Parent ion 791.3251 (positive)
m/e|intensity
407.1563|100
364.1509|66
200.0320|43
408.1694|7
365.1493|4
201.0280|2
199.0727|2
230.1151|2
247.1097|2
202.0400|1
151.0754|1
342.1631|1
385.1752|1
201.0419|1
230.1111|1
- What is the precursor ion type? [2M+Na]+
- Give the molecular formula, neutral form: C21H24N2O5
- Annotate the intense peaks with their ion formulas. 365.1493 C21H21N2O4+, 200.0320 C9H7NNaO3+
- Candidate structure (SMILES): COc1ccc(CN2C(=O)NC3CC2(C)Oc2c(OC)cccc23)c(OC)c1
- Instrument: Bruker timsTOF Pro 2
- Energy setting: 40 eV
- Collision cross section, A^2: 266.4
